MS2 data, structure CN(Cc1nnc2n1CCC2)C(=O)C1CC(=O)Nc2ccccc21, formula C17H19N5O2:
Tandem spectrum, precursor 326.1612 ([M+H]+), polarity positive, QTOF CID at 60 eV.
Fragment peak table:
82.040 13 C3H4N3+
91.054 3 C7H7+
101.039 3 C8H5+
110.072 100 C5H8N3+
118.066 5 C8H8N+
122.072 5 C6H8N3+
123.079 2
128.050 53 C9H6N+
130.065 5 C9H8N+
144.081 3 C10H10N+
146.060 15 C9H8NO+
159.093 7 C10H11N2+
171.092 4 C11H11N2+
